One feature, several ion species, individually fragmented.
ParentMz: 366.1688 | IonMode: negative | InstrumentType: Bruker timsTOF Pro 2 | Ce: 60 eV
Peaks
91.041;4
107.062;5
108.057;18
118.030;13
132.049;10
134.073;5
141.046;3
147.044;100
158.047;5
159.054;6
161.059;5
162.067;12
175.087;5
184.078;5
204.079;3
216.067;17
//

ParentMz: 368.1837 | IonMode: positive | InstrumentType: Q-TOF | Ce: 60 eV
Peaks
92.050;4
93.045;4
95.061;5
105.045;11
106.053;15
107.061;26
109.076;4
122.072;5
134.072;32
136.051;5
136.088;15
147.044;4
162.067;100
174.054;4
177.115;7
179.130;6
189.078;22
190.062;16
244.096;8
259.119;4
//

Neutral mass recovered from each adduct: 367.1761 from 366.1688 as [M-H]-; 367.1764 from 368.1837 as [M+H]+.
{"formula": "C18H21N7O2", "fragments": "from the [M-H]- precursor, 204.079 C10H10N3O2-, 162.067 C8H8N3O-, 134.073 C7H8N3-, 108.057 C5H6N3-, 107.062 C6H7N2-", "smiles": "c1cc(N2CCN(C(=O)c3cc(C)nc4c3c(=O)[nH]n4C)CC2)nc(C)n1"}
